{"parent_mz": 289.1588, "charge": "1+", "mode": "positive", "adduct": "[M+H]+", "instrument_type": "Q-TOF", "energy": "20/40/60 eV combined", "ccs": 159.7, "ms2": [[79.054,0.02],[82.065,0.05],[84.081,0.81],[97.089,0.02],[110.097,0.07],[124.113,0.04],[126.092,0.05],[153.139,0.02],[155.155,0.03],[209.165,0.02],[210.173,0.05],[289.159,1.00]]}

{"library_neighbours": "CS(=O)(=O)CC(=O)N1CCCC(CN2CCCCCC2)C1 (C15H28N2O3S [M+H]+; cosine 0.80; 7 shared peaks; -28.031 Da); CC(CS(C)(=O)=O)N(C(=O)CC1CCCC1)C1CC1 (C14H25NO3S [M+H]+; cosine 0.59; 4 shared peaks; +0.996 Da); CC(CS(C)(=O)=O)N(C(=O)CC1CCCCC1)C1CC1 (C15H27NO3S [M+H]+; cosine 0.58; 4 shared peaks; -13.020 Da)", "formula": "C13H24N2O3S", "fragments": "210.173 C12H22N2O+, 155.155 C9H19N2+, 126.092 C7H12NO+, 124.113 C8H14N+, 110.097 C7H12N+, 84.081 C5H10N+, 82.065 C5H8N+", "rdbe": "3", "smiles": "CC(C(=O)N1CCCC1C1CCCN1C)S(C)(=O)=O"}
